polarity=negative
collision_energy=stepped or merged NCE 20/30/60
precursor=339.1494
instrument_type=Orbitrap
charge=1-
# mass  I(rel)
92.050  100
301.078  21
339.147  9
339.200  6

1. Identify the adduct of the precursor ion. [M-H]-
2. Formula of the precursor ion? C15H23N4O3S-
3. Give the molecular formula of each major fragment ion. 92.050 C6H6N-
4. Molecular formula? C15H24N4O3S
5. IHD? 6
6. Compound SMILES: CN(C)S(=O)(=O)N1CCC(CNC(=O)Nc2ccccc2)CC1
